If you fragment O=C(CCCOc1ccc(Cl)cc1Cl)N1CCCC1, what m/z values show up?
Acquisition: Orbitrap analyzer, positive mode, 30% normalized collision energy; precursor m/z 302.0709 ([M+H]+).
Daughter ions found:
#mz,Relative
72.0804,7
98.0596,15
140.1065,100
179.9535,2
223.9435,4
302.0710,3
